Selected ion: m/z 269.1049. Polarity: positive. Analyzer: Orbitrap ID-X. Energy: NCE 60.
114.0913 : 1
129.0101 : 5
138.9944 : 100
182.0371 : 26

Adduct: [M+H]+
Candidate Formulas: C13H17ClN2O2 (-0.9 ppm), C10H20O6S (-1.6 ppm), C11H21FO2S2 (+3.4 ppm), C9H18FN2O4P (-4.5 ppm); 11 CHNOPSFCl formulas within 5 ppm
Formula: C13H17ClN2O2
Precursor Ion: C13H18ClN2O2+
Neutral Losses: C4H9NO (morpholine) to 182.0371
Smiles: O=C(NCCN1CCOCC1)c1ccc(Cl)cc1
Name: moclobemide
